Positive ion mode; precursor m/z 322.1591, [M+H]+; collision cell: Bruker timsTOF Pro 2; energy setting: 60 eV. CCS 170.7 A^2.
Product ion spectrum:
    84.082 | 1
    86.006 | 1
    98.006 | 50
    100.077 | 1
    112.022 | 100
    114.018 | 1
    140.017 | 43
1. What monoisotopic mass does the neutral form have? 321.1511
2. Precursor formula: C16H24N3O2S+
3. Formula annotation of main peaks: 140.017 C6H6NOS+; 112.022 C5H6NS+; 98.006 C4H4NS+
4. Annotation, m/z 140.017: C6H6NOS+
5. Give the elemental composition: C16H23N3O2S
6. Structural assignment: O=C(CCc1nccs1)N1CCC(N2CCCCC2=O)CC1
7. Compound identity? 1'-[3-(1,3-thiazol-2-yl)propanoyl]-[1,4'-bipiperidin]-2-one
